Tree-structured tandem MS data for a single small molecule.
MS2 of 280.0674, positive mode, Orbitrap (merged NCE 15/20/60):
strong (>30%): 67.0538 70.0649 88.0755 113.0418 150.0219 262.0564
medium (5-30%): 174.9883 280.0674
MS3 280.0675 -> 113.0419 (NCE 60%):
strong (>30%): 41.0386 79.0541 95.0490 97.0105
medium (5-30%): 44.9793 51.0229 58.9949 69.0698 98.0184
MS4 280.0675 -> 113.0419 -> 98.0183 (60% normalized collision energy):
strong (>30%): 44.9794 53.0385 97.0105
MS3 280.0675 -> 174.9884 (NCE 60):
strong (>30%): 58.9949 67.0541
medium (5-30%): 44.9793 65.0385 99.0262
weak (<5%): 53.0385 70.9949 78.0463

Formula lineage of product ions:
C10H18NO4S2+ -(C4H9NO4S)-> C6H9S+ -(CH3)-> C5H6S+
C10H18NO4S2+ -(C4H11NO2)-> C6H7O2S2+
1. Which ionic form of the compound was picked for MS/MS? [M+H]+
2. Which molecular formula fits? C10H17NO4S2
3. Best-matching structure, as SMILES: Cc1cc(S(=O)(=O)N(CCO)CCO)sc1C
